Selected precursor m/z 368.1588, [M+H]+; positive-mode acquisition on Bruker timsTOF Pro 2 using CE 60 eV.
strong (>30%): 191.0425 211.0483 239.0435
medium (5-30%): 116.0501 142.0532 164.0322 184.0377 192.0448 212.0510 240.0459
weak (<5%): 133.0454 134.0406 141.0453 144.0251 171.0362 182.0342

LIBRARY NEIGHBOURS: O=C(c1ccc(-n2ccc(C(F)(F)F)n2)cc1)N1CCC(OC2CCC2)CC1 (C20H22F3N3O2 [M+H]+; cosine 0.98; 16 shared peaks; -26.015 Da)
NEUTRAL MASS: 367.1508
FORMULA: C18H20F3N3O2
FRAGMENTS: 239.0435 C11H6F3N2O+; 211.0483 C10H6F3N2+
SMILES: c1cn(-c2ccc(C(=O)N3CCCC(C)(O)CC3)cc2)nc1C(F)(F)F
